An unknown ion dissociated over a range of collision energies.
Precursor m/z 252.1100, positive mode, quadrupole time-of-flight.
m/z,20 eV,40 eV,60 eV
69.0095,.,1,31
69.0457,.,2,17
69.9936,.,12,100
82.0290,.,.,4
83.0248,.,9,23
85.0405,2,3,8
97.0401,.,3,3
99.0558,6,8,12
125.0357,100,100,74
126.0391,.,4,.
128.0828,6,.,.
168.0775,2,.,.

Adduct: [M+H]+
Formula: C10H13N5O3
Smiles: Cc1noc(C(C)NC(=O)Nc2cc(C)on2)n1
Name: 1-[1-(3-methyl-1,2,4-oxadiazol-5-yl)ethyl]-3-(5-methyl-1,2-oxazol-3-yl)urea
